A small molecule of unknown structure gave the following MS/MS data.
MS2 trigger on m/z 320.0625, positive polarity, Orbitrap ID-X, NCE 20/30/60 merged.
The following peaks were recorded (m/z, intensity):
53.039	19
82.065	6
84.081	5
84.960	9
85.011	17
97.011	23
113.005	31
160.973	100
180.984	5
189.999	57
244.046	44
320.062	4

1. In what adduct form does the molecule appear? [M+H]+
2. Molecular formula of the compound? C12H17NO5S2
3. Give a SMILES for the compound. Cc1ccsc1S(=O)(=O)N1CCC(OCC(=O)O)CC1
